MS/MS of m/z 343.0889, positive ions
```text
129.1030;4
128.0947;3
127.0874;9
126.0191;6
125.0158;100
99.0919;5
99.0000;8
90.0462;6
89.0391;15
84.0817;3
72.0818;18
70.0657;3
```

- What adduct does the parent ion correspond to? [M+H]+
- Formula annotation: C15H19ClN2O3S
- Which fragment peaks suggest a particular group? 125.0158 = chlorobenzyl, 70.0657 = pyrrolinium (proline/pyrrolidine immonium)
- Putative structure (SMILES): O=C(CS(=O)Cc1ccccc1Cl)NCC(=O)N1CCCC1
- Which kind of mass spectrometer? Bruker timsTOF Pro 2
- Collision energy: 60 eV
- CCS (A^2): 176.3
